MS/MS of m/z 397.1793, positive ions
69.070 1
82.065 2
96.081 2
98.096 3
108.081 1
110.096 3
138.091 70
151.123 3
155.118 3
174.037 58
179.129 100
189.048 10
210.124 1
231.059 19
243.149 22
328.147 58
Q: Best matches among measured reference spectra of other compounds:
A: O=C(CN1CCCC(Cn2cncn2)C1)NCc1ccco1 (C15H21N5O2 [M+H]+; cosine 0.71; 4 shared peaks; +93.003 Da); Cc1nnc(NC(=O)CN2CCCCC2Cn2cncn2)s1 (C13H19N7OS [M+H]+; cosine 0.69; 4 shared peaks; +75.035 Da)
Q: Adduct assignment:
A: [M+H]+
Q: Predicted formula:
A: C20H24N6OS
Q: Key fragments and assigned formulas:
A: 328.147 C18H22N3OS+, 243.149 C15H19N2O+, 179.129 C9H15N4+, 174.037 C10H8NS+, 138.091 C8H12NO+
Q: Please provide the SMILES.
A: O=C(CN1CCC(Cn2ccnn2)CC1)NC(c1ccccc1)c1nccs1
Q: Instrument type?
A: Orbitrap ID-X
Q: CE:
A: NCE 30%
